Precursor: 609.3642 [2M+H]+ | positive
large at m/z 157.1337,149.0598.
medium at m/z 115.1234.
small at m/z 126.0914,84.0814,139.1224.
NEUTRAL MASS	304.1787
FORMULA	C17H24N2O3
SMILES	Oc1cc(CC)ccc1C(=O)N(C)CC1CCN(C(C)=O)C1
INSTRUMENT	Bruker timsTOF Pro 2
COLLISION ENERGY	60 eV
CCS	238.1
